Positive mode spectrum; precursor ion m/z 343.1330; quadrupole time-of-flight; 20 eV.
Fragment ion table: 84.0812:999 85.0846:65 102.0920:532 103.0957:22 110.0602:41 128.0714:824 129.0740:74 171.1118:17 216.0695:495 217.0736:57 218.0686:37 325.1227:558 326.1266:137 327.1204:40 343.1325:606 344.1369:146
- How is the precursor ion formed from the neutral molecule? [M+H]+
- Neutral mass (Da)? 342.1249
- What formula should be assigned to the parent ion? C15H23N2O5S+
- Note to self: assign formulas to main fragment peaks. 325.1227 C15H21N2O4S+, 128.0714 C6H10NO2+, 84.0812 C5H10N+
- Propose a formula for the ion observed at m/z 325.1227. C15H21N2O4S+
- What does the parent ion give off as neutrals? H2O (water) to 325.1227
- Is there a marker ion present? 84.0812 = tetrahydropyridinium (piperidine type)
- Elemental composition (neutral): C15H22N2O5S
- Calc. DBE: 6
- Annotated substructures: alcohol; urea; benzene ring; piperidine
- Compound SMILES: c1cc(OCCNC(=O)N2CCCC(O)C2)ccc1S(C)(=O)=O
